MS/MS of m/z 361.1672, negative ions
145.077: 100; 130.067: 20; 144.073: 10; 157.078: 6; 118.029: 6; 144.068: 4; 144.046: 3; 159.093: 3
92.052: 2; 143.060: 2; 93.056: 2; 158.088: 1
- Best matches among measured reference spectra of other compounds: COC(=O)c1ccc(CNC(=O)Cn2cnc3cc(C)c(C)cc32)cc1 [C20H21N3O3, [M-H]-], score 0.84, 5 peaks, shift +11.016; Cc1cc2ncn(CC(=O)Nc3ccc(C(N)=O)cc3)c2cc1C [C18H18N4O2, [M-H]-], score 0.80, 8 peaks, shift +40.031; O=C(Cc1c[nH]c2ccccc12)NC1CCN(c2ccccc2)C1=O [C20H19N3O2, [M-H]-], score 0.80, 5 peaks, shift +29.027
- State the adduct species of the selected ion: [M-H]-
- Possible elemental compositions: C21H22N4O2 (+0.6 ppm), C16H30F4S2 (+5.4 ppm), C10H28ClFN8OS (-9.5 ppm); 65 CHNOPSFCl formulas within 10 ppm
- Neutral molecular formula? C21H22N4O2
- Main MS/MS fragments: 157.078 C10H9N2-, 145.077 C9H9N2-, 144.068 C9H8N2-, 130.067 C9H8N-, 118.029 C7H4NO-
- Structure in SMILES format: C1CC1NC(=O)c1cccc(NC(=O)Cn2cnc3cc(C)c(C)cc32)c1
- Which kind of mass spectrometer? Bruker timsTOF Pro 2
- Energy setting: 60 eV
- CCS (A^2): 199.9
